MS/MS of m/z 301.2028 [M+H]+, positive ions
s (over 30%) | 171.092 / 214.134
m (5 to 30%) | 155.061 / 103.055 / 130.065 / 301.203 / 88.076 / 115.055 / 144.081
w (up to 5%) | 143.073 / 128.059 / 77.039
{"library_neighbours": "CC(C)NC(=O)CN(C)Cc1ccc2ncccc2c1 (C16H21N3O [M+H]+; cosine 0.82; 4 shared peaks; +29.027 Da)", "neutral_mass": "300.1950", "candidate_formulas": "C9H26ClFN8 (+0.7 ppm), C17H24N4O (+1.7 ppm), C14H25FN4O2 (-2.1 ppm), C14H28N4OS (-9.5 ppm); 11 CHNOPSFCl formulas within 10 ppm", "formula": "C17H24N4O", "rdbe": "8", "groups": "amide; secondary amine; benzene ring; pyrazole", "smiles": "CC(CC(=O)N(C)C)NCc1cccc(-c2cnn(C)c2)c1", "instrument": "Bruker timsTOF Pro 2", "collision_energy": "stepped 20/40/60 eV", "ccs": "179.6"}
